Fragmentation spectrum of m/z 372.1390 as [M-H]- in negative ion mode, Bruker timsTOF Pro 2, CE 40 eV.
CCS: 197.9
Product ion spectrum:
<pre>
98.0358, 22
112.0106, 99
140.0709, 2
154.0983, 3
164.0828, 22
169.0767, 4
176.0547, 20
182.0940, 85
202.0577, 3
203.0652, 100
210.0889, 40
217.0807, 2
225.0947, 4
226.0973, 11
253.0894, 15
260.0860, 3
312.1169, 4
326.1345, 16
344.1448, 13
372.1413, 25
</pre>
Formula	C19H23N3O3S
Smiles	Cc1nc(NC(=O)CN2CCCCC(O)C2=O)sc1Cc1ccccc1
Name	N-(5-benzyl-4-methyl-1,3-thiazol-2-yl)-2-(3-hydroxy-2-oxoazepan-1-yl)acetamide
